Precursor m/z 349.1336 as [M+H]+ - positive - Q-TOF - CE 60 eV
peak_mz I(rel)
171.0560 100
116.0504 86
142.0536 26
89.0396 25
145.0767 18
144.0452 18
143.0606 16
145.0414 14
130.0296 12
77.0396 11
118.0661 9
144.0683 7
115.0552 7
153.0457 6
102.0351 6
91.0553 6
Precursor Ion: C16H21N4O3S+
Formula: C16H20N4O3S
Rdbe: 9
Smiles: CS(=O)(=O)N1CCC(CNC(=O)c2ccnn2-c2ccccc2)C1
Name: N-[(1-methanesulfonylpyrrolidin-3-yl)methyl]-1-phenyl-1H-pyrazole-5-carboxamide
